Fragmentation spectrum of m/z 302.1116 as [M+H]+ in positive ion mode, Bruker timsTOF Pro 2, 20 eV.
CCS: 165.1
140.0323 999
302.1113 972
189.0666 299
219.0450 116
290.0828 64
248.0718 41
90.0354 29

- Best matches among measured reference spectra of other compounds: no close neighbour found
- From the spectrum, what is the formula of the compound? C13H14F3N3O2
- Structure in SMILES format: O=c1[nH]c2cc(C(=O)N(C)CC(F)(F)F)ccc2n1CC
- Identified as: 1-ethyl-N-methyl-2-oxo-N-(2,2,2-trifluoroethyl)-2,3-dihydro-1H-1,3-benzodiazole-5-carboxamide
